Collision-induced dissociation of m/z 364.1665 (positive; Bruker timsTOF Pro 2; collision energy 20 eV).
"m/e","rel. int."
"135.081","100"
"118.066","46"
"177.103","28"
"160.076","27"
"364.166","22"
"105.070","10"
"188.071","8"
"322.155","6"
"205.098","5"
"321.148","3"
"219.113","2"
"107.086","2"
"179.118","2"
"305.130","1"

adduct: [M+H]+
formula: C21H21N3O3
fragments: 177.103 C10H13N2O+; 160.076 C10H10NO+; 135.081 C9H11O+; 118.066 C8H8N+; 105.070 C8H9+
rdbe: 13
smiles: COc1ccc(C)cc1Cc1noc(C2Cc3ccccc3N2C(C)=O)n1
